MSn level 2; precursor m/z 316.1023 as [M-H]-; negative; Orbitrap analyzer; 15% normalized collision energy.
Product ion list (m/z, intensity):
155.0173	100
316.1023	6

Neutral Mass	317.1086
Formula	C17H19NO3S
Fragments	155.0173 C7H7O2S-
Smiles	Cc1ccc(S(=O)(=O)CCCC(=O)Nc2ccccc2)cc1
Name	N-phenyl-4-tosylbutanamide
